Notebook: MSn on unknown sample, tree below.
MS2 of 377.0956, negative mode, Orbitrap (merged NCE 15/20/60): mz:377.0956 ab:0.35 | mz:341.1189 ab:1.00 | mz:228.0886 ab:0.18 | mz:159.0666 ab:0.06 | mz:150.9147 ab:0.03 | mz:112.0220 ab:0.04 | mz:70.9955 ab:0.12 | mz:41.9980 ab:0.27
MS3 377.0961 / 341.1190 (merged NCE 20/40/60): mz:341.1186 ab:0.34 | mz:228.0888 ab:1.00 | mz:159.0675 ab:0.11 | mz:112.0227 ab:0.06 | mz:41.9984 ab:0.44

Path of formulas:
C16H18ClN6OS-, minus ClH gives C16H17N6OS-
{"adduct": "[M+Cl]-", "formula": "C16H18N6OS", "smiles": "Cc1nc(C)c(C(=O)NCCNc2cc(-n3cccc3)ncn2)s1"}
